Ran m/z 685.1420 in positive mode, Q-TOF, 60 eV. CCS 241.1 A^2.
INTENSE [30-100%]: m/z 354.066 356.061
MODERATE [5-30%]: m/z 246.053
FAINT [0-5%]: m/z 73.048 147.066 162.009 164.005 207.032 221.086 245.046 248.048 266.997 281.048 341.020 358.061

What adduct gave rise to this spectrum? [2M+Na]+. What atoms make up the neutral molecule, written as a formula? C13H18ClN3O3S. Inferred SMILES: CN(C)S(=O)(=O)N(C)C1CCN(c2ccccc2Cl)C1=O.
